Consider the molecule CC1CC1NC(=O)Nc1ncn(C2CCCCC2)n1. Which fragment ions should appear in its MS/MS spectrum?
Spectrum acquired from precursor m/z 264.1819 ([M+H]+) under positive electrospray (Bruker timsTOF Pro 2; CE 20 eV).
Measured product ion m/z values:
# ≤ 5 %
83.0856 [C6H11+],167.1297 [C8H15N4+]
# 5–30 %
85.0511 [C2H5N4+],140.0574 [C4H6N5O+],222.1356 [C10H16N5O+]
# > 30 %
72.0809 [C4H10N+],111.0307 [C3H3N4O+],182.1043 [C7H12N5O+],193.1091 [C9H13N4O+],264.1825 [C13H22N5O+]
